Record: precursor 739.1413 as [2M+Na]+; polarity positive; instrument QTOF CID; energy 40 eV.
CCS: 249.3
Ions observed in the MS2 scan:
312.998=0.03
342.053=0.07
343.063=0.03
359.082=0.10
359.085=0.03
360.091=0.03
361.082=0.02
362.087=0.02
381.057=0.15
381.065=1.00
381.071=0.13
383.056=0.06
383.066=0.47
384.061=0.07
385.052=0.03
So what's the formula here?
C15H19ClN2O4S
Calculate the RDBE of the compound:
7
